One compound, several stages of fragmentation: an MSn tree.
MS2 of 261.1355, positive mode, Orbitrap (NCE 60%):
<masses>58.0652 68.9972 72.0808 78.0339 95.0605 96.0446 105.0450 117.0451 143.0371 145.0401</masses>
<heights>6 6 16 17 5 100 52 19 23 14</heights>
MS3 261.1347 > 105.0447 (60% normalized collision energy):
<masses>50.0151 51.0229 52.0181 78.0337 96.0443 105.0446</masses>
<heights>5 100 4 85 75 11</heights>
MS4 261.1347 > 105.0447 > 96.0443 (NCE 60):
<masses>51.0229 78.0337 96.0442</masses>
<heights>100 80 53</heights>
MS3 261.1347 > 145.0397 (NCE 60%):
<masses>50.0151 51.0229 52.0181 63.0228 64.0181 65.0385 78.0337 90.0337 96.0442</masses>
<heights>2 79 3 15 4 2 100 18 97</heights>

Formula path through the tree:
C13H17N4O2+ -(C7H12N2O2)-> C6H5N2+
C13H17N4O2+ -(C5H12N2O)-> C8H5N2O+
{"adduct": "[M+H]+", "formula": "C13H16N4O2", "smiles": "CNC(C)CNC(=O)c1cc(-c2ccccn2)no1"}
